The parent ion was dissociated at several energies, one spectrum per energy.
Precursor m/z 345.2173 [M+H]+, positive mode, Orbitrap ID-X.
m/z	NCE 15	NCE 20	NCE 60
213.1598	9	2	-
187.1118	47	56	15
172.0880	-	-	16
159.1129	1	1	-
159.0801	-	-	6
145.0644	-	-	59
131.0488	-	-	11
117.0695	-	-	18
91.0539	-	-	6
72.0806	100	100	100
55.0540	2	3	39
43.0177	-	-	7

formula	C20H28N2O3
smiles	Cc1c(C(NC(=O)NC2CCC(O)CC2)C(C)C)oc2ccccc12
